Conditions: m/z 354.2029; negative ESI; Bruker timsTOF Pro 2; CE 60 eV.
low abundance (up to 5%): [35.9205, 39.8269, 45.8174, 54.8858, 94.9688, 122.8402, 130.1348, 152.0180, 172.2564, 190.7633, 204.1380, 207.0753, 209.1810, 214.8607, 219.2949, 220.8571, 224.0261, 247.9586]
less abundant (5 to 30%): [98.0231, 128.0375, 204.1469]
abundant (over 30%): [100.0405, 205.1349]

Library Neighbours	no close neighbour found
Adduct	[M+HCOO]-
Neutral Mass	309.2052
Formula	C16H27N3O3
Groups	alcohol; primary amine; urea
Smiles	NC1(CNC(=O)NC2COCC2O)C2CC3CC(C2)CC1C3
